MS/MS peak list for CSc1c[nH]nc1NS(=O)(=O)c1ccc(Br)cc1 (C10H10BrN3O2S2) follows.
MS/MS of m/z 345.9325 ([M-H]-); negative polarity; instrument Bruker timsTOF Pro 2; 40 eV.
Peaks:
strong (>30%): 78.918 [Br-] 95.978 [C3N2S-] 111.997 [C3H2N3S-] 154.950 [C6H4Br-] 218.912 [C6H4BrO2S-] 266.947
medium (5-30%): 160.009 186.922 187.021 194.956 242.915 242.923 330.910 [C9H6BrN3O2S2-] 331.911
weak (<5%): 69.974 170.947 187.015
